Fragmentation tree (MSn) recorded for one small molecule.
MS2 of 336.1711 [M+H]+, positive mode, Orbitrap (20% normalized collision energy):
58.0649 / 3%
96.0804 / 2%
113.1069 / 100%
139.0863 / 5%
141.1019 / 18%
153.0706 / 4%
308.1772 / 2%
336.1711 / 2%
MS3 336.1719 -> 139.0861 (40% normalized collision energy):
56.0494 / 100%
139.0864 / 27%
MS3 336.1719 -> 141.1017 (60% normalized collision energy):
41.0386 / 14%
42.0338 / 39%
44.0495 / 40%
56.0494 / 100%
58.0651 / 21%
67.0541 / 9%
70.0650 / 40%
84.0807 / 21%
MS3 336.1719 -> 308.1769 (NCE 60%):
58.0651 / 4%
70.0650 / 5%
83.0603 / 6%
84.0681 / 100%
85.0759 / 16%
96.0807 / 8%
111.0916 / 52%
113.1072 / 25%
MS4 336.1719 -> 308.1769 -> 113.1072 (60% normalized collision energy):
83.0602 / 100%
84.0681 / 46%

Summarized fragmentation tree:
C17H23FN3O3+ -(C10H12FNO2)-> C7H11N2O+
C17H23FN3O3+ -(C10H10FNO2)-> C7H13N2O+
C17H23FN3O3+ -(CO)-> C16H23FN3O2+ -(C10H10FNO2)-> C6H13N2+
Q: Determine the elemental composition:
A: C17H22FN3O3
Q: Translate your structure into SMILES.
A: COc1ccc(CCNC(=O)N2CCN(C3CC3)C(=O)C2)cc1F
